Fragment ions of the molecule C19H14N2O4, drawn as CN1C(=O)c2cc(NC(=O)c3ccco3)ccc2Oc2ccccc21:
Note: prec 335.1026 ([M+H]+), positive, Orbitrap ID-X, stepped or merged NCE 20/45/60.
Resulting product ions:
MAJOR [>30%]: [95.013 [C5H3O2+], 335.102 [C19H15N2O4+]]
MODERATE [5-30%]: [65.039 [C5H5+], 121.028 [C7H5O2+], 195.092 [C13H11N2+], 214.050 [C12H8NO3+], 239.082 [C14H11N2O2+]]
MINOR [<5%]: [130.065, 148.039 [C8H6NO2+], 225.066 [C13H9N2O2+], 267.077 [C15H11N2O3+], 317.092 [C19H13N2O3+]]
